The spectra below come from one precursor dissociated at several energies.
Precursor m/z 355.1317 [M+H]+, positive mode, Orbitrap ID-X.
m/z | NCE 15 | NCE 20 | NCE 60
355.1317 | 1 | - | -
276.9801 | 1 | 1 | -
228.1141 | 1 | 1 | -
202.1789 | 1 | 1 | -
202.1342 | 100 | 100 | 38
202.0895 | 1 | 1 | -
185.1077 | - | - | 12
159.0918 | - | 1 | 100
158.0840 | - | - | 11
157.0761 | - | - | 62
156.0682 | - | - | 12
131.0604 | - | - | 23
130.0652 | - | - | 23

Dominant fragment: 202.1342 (C12H16N3+) at low energy, 159.0918 (C10H11N2+) at high energy.
fragments: 202.1342 C12H16N3+; 185.1077 C12H13N2+; 159.0918 C10H11N2+; 158.0840 C10H10N2+; 157.0761 C10H9N2+; 156.0682 C10H8N2+; 131.0604 C8H7N2+; 130.0652 C9H8N+
formula: C19H19ClN4O
smiles: O=C(Nc1ccc(Cl)cc1)N1CCN(c2cccc3[nH]ccc23)CC1
